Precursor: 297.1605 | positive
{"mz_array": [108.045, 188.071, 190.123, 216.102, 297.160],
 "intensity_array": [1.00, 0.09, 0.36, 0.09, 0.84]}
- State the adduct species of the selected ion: [M+H]+
- Neutral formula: C18H20N2O2
- Exercise: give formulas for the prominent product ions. 190.123 C12H16NO+; 188.071 C11H10NO2+; 108.045 C6H6NO+
- Candidate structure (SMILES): Cc1[nH]ccc1C(=O)N1CCC2(CCc3ccccc3O2)C1
- Instrument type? Bruker timsTOF Pro 2
- CE: 20 eV
- CCS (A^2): 171.5
